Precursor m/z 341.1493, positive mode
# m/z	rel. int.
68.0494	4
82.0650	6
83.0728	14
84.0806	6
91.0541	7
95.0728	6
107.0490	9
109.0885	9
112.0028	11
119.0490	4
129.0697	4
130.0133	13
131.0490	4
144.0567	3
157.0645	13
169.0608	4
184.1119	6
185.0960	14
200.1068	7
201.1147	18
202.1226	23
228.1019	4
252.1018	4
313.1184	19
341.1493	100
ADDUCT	[M+H]+
FORMULA	C19H20N2O4
FRAGMENTS	313.1184 C17H17N2O4+, 202.1226 C13H16NO+, 201.1147 C13H15NO+
SMILES	O=C(c1coc(OCC)n1)N1CCCC2(C=Cc3ccccc3O2)C1
INSTRUMENT	Orbitrap ID-X, MSn scans merged into one pseudo-MS2
COLLISION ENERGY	stepped or merged NCE 15/20/30/40/60
